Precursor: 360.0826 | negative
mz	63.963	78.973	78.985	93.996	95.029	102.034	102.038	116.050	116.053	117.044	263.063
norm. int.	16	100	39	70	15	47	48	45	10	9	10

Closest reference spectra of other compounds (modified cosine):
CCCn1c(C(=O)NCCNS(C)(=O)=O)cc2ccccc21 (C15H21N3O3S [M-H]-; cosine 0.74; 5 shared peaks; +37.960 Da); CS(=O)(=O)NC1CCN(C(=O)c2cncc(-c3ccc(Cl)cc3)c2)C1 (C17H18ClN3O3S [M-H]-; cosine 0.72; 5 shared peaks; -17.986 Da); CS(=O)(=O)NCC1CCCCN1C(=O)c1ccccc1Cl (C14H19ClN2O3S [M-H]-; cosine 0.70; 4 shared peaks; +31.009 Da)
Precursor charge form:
[M-H]-
Monoisotopic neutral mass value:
361.0896
State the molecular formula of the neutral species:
C17H16FN3O3S
What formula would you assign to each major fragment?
116.050 C8H6N-, 102.034 C7H4N-, 93.996 CH4NO2S-
Which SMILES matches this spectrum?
CS(=O)(=O)N(CC(=O)NCc1ccc(F)cc1)c1ccc(C#N)cc1
Instrument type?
Bruker timsTOF Pro 2
Energy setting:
60 eV
Collision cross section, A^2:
186.8
